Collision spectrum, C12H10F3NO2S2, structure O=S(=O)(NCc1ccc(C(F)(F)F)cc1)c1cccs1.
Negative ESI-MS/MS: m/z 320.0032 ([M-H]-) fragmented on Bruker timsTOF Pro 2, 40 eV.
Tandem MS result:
peak_mz | Height | annotation
---: | ---: | ---:
63.9632 | 8 | O2S-
64.9711 | 35 | HO2S-
82.9966 | 96 | C4H3S-
96.9999 | 6 | 
145.0272 | 100 | C7H4F3-
146.9575 | 12 | C4H3O2S2-
320.0036 | 3 | C12H9F3NO2S2-
Ion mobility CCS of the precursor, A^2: 165.7
